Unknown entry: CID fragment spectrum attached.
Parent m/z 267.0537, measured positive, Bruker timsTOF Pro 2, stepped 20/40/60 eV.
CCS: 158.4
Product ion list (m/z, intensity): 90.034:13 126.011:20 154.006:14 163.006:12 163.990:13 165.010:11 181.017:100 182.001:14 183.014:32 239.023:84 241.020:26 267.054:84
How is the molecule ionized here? [M+H]+. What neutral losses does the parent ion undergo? C2H4 (ethylene) to 239.023. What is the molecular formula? C12H11ClN2O3. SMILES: CCOC(=O)Cn1cnc2ccc(Cl)cc2c1=O.
